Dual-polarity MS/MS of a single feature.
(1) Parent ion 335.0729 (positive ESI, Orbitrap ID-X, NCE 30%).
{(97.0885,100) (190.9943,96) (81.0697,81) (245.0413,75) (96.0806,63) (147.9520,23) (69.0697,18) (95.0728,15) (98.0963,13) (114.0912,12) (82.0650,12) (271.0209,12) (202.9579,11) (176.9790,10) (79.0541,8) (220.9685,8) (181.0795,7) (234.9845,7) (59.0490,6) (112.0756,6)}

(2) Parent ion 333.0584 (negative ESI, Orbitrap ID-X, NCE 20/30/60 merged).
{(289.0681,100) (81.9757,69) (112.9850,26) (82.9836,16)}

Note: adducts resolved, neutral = 334.0656 from 335.0729 as [M+H]+; 334.0657 from 333.0584 as [M-H]-.
{"formula": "C12H18N2O5S2", "fragments": "from the [M-H]- precursor, 289.0681 C11H17N2O3S2-, 82.9836 C3HNS-, 81.9757 C3NS-", "smiles": "CCOCC1CCCN(S(=O)(=O)c2csnc2C(=O)O)C1"}
